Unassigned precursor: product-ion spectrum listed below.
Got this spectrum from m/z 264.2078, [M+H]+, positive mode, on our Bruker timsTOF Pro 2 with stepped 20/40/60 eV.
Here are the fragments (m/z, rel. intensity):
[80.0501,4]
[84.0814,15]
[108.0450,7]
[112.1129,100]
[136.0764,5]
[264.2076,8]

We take [M+H]+, so the intact neutral weighs 264.2078 - 1.0073 = 263.2005 Da.
6 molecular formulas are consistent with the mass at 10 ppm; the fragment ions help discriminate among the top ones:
C12H26FN3O2 -1.5 ppm, 87%
C15H25N3O +2.9 ppm, 100%
C8H22FN9 +8.8 ppm, 87%
m/z 136.0764 cannot arise from C8H22FN9, but from C15H25N3O it is readily C8H10NO+.
Of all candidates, C15H25N3O explains the product ions best (+2.9 ppm, RDBE 5).
Product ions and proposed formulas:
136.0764 C8H10NO+, loss of C7H16N2
112.1129 C7H14N+, loss of C8H12N2O
108.0450 C6H6NO+, loss of C9H20N2
84.0814 C5H10N+, loss of C10H16N2O; tetrahydropyridinium (piperidine type)
80.0501 C5H6N+, loss of C10H20N2O
Putative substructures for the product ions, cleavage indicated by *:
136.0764 *Cc1cccnc1OCC
112.1129 *C1CCCN(CC)C1
This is N-[(2-ethoxypyridin-3-yl)methyl]-1-ethylpiperidin-3-amine (C15H25N3O): CCOc1ncccc1CNC1CCCN(CC)C1
